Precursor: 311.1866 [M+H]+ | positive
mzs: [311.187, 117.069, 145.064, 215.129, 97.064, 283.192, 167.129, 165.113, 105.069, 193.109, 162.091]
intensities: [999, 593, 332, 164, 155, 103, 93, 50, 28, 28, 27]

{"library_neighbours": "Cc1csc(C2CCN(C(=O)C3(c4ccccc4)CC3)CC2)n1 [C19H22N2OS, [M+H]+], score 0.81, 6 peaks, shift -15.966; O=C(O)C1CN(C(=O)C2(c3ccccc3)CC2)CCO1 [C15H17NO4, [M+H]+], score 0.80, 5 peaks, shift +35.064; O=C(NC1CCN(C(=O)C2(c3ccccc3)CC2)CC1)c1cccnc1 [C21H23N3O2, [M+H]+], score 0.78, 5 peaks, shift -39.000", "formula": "C18H22N4O", "precursor_ion": "C18H23N4O+", "fragments": "283.192 C17H23N4+, 215.129 C12H15N4+, 145.064 C10H9O+, 117.069 C9H9+, 97.064 C6H9O+", "groups": "amide; benzene ring; piperidine", "smiles": "Cc1nc(C2CCN(C(=O)C3(c4ccccc4)CC3)CC2)n[nH]1", "instrument": "Orbitrap ID-X", "collision_energy": "NCE 20"}
